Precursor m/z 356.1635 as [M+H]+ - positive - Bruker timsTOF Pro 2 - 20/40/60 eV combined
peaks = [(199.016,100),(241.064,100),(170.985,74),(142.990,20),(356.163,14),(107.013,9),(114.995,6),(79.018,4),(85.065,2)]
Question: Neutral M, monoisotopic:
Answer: 355.1550
Question: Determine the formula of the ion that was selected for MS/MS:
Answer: C18H27ClNO4+
Question: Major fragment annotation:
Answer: 199.016 C9H8ClO3+, 107.013 C6H3O2+, 79.018 C5H3O+
Question: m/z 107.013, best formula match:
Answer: C6H3O2+
Question: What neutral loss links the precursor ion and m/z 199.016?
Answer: C9H19NO
Question: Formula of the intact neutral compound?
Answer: C18H26ClNO4
Question: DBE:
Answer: 6
Question: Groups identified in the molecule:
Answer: amide; methoxy; benzene ring; aryl chloride
Question: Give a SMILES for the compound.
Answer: CCCOc1c(Cl)cc(C(=O)N(C)C2CC(OC)C2)cc1OCC
